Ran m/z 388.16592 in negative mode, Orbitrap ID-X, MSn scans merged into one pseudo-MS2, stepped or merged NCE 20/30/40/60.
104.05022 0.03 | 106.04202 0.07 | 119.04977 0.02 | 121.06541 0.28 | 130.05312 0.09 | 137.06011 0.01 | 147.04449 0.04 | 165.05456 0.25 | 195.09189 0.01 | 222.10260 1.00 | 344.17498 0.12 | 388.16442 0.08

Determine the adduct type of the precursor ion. [M-H]-
So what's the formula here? C23H23N3O3
Write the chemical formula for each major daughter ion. 344.17498 C22H22N3O-; 222.10260 C14H12N3-; 165.05456 C9H9O3-; 130.05312 C8H6N2-; 121.06541 C8H9O-
Predicted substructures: carboxylic acid, amide, benzene ring, pyridine, imidazole
Structure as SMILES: CC1=CCC(C(=O)O)C(C(=O)Nc2ccc(-c3cn4cccc(C)c4n3)cc2)C1
